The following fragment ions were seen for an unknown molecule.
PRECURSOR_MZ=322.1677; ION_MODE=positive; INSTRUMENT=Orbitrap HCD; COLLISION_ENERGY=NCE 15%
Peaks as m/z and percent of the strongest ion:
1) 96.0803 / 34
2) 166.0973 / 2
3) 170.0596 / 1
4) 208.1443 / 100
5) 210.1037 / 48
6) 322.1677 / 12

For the [M+H]+ case the neutral comes to 322.1677 - 1.0073 = 321.1604 Da.
Of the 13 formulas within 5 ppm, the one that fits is C15H20FN5O2 (+1.0 ppm, RDBE 8).
My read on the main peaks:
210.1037 C10H13FN3O+, loss of C5H8N2O
208.1443 C11H18N3O+, loss of C4H3FN2O
96.0803 C6H10N+, loss of C9H11FN4O2
Possible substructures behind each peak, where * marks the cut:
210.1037 *CN1CCC(Oc2ncc(F)cn2)CC1
208.1443 *C1CCN(Cc2nc(C(C)C)no2)CC1
96.0803 *CN1CCC(*)CC1
Match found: C15H20FN5O2 / CC(C)c1noc(CN2CCC(Oc3ncc(F)cn3)CC2)n1
